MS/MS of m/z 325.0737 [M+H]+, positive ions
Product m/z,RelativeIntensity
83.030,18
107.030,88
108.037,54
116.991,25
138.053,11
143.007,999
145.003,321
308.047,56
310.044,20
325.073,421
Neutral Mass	324.0653
Formula	C13H13ClF4N2O
Neutral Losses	H3N (ammonia) to 308.047
Groups	amide; tertiary amine; benzene ring; pyrrolidine; trifluoromethyl; aryl fluoride; aryl chloride
Smiles	NC(=O)C1CN(Cc2c(F)cccc2Cl)CC1C(F)(F)F
Instrument	Bruker timsTOF Pro 2
Collision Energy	stepped 20/40/60 eV
Ccs	159.9
